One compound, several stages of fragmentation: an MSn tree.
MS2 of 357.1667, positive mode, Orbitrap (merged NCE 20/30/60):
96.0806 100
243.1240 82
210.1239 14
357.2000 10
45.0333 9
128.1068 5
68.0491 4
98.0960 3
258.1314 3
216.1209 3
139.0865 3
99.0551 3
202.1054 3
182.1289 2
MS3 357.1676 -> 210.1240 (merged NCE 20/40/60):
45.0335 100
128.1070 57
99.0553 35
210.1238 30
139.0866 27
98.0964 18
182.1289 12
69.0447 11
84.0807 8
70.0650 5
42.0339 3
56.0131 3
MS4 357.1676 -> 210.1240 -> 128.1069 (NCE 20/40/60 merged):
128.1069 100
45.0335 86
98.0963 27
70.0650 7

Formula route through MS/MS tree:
C17H21N6O3+ -(C7H5N3O)-> C10H16N3O2+
Adduct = [M+H]+
Formula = C17H20N6O3
Smiles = COCc1noc(C2CCCCN2Cc2nc(-c3ccccn3)no2)n1
Name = 2-[5-({2-[3-(METHOXYMETHYL)-1,2,4-OXADIAZOL-5-YL]PIPERIDIN-1-YL}METHYL)-1,2,4-OXADIAZOL-3-YL]PYRIDINE
